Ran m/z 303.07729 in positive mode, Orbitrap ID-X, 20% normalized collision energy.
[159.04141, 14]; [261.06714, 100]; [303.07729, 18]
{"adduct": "[M+H]+", "formula": "C13H13F3N2OS", "smiles": "CC(=O)N1CCN=C1SCc1cccc(C(F)(F)F)c1"}
